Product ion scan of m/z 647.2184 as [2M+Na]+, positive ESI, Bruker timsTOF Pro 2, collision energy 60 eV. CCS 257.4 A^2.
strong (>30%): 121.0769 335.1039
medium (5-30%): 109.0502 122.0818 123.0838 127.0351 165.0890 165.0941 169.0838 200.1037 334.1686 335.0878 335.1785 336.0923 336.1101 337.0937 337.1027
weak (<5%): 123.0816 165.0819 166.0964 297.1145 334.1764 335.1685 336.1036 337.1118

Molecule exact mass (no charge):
312.1144
Formula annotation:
C14H20N2O4S
Major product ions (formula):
335.1039 C14H20N2NaO4S+
Structural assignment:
c1(OCC)ccc(S(=O)(=O)N2CCC(C(N)=O)CC2)cc1
